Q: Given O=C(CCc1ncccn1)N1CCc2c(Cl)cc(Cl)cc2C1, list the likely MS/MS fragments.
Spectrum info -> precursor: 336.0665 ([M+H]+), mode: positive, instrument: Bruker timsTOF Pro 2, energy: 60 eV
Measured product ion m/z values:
strong (>30%): 107.061 [C6H7N2+]
medium (5-30%): 80.051 [C5H6N+] 135.056 [C7H7N2O+]
weak (<5%): 78.035 [C5H4N+] 79.030
Collision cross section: 178.7
